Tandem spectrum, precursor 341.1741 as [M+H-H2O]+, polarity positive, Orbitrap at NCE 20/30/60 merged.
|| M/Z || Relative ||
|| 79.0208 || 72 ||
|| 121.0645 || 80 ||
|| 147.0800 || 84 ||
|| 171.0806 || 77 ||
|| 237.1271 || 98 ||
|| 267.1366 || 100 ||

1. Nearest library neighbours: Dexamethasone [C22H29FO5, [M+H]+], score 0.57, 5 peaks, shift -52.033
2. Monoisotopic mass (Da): 358.1780
3. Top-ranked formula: C21H26O5
4. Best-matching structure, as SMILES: CC12C=CC(=O)C=C1CCC1C2C(=O)CC2(C)C1CCC2(O)C(=O)CO
5. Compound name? prednisone
